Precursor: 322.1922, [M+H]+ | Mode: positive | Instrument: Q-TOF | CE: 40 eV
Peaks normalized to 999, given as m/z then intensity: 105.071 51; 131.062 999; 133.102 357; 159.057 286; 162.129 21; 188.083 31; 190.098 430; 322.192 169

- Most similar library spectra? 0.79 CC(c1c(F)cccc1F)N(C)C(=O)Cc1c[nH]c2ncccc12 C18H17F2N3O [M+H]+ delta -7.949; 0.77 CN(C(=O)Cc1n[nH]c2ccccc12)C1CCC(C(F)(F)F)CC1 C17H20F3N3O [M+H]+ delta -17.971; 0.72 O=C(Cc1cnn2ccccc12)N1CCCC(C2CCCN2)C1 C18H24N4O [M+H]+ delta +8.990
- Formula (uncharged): C20H23N3O
- Fragment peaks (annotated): 190.098 C10H12N3O+; 159.057 C9H7N2O+; 133.102 C10H13+; 131.062 C8H7N2+; 105.071 C8H9+
- Present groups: amide, benzene ring, pyridine
- Inferred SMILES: Cc1ccc(C)c(C(C)N(C)C(=O)Cc2c[nH]c3ncccc23)c1
